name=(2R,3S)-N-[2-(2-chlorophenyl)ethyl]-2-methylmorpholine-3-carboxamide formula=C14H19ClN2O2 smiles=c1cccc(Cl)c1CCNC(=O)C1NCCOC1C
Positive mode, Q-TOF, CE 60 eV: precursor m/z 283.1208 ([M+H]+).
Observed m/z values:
100.077 ... 100, 103.055 ... 65, 82.066 ... 39, 77.040 ... 21, 139.031 ... 17, 80.050 ... 12, 72.081 ... 10
